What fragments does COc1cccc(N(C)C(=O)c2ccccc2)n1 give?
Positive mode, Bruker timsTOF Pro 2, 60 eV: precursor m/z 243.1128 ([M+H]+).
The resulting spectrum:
[77.039,100] [C6H5+],
[91.055,3],
[105.034,10] [C7H5O+],
[118.066,6] [C8H8N+]
Collision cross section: 151.7
